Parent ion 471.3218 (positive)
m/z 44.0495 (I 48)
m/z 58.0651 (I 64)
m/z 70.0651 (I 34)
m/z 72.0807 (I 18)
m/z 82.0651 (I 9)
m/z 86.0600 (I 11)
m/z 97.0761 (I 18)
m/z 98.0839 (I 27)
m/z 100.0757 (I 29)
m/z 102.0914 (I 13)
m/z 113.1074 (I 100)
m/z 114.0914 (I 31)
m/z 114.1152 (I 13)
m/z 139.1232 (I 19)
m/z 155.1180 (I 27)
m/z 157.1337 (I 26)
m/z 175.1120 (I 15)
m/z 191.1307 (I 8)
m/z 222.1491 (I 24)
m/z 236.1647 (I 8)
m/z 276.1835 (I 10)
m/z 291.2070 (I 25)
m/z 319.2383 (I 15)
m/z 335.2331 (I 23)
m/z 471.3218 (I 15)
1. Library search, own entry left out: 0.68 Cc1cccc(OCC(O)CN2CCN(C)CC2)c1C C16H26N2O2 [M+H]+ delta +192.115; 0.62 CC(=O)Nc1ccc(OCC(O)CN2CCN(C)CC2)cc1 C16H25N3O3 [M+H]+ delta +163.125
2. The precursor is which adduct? [M+H]+
3. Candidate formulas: C28H42N2O4 (+0.1 ppm), C25H46ClF3O2 (+1.4 ppm), C20H46N4O6S (+1.5 ppm); 36 CHNOPSFCl formulas within 5 ppm
4. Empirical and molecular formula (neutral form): C28H42N2O4
5. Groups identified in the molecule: alcohol, tertiary amine, benzene ring, piperazine
6. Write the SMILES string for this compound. Cc1cc(C)c(OCC(O)CN2CCN(CC(O)COc3c(C)cc(C)cc3C)CC2)c(C)c1
7. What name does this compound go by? 1-{4-[2-hydroxy-3-(mesityloxy)propyl]-1-piperazinyl}-3-(mesityloxy)-2-propanol
8. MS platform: Orbitrap ID-X
9. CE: NCE 45
